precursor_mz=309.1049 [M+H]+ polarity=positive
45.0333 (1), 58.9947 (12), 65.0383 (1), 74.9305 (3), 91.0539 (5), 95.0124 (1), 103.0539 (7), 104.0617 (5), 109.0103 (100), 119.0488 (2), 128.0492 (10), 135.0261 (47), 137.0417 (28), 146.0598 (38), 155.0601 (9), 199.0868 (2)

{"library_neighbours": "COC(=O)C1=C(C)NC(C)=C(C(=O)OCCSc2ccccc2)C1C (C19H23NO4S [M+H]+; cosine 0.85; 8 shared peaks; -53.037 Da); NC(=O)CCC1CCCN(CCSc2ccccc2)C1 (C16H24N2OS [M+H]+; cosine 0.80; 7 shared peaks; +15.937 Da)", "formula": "C18H16N2OS", "fragments": "137.0417 C8H9S+; 135.0261 C8H7S+; 128.0492 C9H6N+; 109.0103 C6H5S+; 58.9947 C2H3S+", "rdbe": "12", "smiles": "O=C(NCCSc1ccccc1)c1ccc2ccccc2n1", "instrument": "Orbitrap ID-X", "collision_energy": "NCE 60%"}
